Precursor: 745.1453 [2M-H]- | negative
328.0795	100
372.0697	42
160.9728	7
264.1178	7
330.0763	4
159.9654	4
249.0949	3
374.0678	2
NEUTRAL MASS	373.0766
FORMULA	C14H19N3O5S2
PRECURSOR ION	C28H37N6O10S4-
GROUPS	carboxylic acid; methoxy; sulfonamide; thiophene; pyrazole
SMILES	COCCn1nc(C)c(NS(=O)(=O)c2cc(C)c(C(=O)O)s2)c1C
INSTRUMENT	Bruker timsTOF Pro 2
COLLISION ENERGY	20/40/60 eV combined
CCS	254.5
